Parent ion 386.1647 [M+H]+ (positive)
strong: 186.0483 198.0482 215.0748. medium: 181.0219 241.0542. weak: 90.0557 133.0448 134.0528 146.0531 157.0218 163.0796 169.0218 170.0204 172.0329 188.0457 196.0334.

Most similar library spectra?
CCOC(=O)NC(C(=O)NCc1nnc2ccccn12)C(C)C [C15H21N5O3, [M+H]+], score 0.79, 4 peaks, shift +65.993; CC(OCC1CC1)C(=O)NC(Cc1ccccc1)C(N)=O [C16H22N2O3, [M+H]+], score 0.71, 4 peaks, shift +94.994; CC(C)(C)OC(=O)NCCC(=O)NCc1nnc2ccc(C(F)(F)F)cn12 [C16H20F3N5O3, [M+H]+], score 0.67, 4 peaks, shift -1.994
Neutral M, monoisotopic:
385.1568
Possible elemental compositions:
C19H23N5O2S (+0.5 ppm), C18H25ClFN3O3 (+1.5 ppm), C21H24ClN3O2 (+4.5 ppm); 87 CHNOPSFCl formulas within 10 ppm
Based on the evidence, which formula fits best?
C18H25ClFN3O3
Neutral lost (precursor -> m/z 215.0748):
C8H13NO3
What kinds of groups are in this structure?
carboxylic acid, tertiary amine, urea, benzene ring, pyrrolidine, aryl fluoride, aryl chloride
Which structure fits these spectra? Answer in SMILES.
c1(C2C(NC(=O)NCCC(=O)O)CCN2C(C)(C)C)ccc(Cl)c(F)c1
Can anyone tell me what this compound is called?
3-({[1-tert-butyl-2-(4-chloro-3-fluorophenyl)pyrrolidin-3-yl]carbamoyl}amino)propanoic acid
Instrument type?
Bruker timsTOF Pro 2
CE:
40 eV
CCS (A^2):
191.0
